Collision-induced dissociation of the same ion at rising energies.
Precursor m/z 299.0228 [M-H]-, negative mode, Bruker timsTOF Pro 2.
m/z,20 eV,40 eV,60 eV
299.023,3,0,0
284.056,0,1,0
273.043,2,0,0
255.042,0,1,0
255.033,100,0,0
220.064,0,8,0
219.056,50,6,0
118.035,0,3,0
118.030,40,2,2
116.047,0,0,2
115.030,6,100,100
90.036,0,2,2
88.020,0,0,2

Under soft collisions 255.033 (C14H8ClN2O-) leads; under hard collisions 115.030 (C7H3N2-) leads.
{"fragments": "255.033 C14H8ClN2O-; 219.056 C14H7N2O-; 115.030 C7H3N2-", "formula": "C15H9ClN2O3", "smiles": "O=C(O)c1ccccc1-c1nc(-c2cccc(Cl)c2)no1"}
